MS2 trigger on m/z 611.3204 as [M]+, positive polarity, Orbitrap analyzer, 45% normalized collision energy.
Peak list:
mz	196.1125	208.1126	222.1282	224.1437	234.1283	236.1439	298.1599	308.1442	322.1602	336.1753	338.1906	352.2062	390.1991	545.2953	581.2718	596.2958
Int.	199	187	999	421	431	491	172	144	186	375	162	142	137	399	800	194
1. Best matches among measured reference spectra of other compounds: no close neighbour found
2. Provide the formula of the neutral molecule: C42H44ClN2+
3. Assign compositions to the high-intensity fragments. 581.2718 C40H38ClN2+, 236.1439 C17H18N+, 222.1282 C16H16N+
4. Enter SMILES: CCN1C(=CC=C2CCCC(C=CC3=[N+](CC)c4ccc5ccccc5c4C3(C)C)=C2Cl)C(C)(C)c2c1ccc1ccccc21
